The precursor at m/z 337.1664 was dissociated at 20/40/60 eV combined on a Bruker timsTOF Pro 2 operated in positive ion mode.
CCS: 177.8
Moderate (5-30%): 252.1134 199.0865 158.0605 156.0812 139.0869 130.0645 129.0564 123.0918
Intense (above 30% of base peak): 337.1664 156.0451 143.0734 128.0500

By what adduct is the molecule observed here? [M+H]+. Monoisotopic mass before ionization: 336.1586. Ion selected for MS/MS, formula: C19H21N4O2+. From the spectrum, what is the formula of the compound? C19H20N4O2. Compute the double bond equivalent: 12. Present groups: amide, benzene ring, pyridine, morpholine, pyrazole. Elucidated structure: Cc1n[nH]c(C)c1C1COCCN1C(=O)c1cccc2cnccc12.
